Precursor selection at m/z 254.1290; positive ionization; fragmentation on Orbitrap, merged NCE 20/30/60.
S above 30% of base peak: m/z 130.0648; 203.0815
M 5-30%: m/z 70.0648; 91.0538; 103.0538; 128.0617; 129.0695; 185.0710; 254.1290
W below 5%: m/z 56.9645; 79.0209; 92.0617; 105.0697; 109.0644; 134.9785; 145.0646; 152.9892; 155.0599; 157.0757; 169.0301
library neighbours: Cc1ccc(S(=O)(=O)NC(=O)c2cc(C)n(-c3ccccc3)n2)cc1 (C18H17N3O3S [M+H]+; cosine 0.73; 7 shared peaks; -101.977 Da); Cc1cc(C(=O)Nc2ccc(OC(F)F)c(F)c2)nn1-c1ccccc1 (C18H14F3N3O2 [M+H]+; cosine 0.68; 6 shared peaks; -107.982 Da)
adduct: [M+H-H2O]+
candidate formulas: C15H17N3O2 (+0.8 ppm), C8H17N9S (-1.7 ppm), C10H20F3N3S (-2.6 ppm), C7H21N5O4S (+3.2 ppm); 9 CHNOPSFCl formulas within 5 ppm
formula: C15H17N3O2
smiles: c1(-c2cc(C(=O)NC3(CO)CC3)[nH]n2)ccc(C)cc1
